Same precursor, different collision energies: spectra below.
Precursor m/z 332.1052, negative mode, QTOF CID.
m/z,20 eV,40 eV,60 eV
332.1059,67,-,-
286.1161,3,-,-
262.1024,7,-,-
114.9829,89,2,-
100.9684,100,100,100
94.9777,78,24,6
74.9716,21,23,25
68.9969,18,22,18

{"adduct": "[M-H]-", "formula": "C14H18F3N3OS", "smiles": "Cc1cccc(N2CCC(NC(=O)CSC(F)(F)F)CC2)n1"}
